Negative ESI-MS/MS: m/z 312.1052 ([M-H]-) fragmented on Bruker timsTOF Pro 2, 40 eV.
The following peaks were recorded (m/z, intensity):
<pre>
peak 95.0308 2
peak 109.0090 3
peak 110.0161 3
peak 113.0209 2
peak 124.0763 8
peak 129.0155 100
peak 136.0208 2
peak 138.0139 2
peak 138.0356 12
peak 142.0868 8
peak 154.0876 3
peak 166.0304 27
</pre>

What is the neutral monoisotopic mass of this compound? 313.1126. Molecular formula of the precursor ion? C15H16F2NO4-. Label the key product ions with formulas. 166.0304 C8H5FNO2-, 138.0356 C7H5FNO-, 129.0155 C6H3F2O-. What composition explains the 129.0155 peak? C6H3F2O-. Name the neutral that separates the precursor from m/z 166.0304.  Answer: C7H11FO2. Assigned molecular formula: C15H17F2NO4. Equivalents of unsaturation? 7. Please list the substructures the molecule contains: carboxylic acid; amide; benzene ring; aryl fluoride. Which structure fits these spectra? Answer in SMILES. O=C(COc1ccc(F)cc1F)NC1CCC(C(=O)O)CC1.
